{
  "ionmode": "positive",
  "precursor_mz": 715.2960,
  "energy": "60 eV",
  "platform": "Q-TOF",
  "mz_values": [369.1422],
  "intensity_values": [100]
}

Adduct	[2M+Na]+
Neutral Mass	346.1529
Formula	C18H22N2O5
Fragments	369.1422 C18H22N2NaO5+
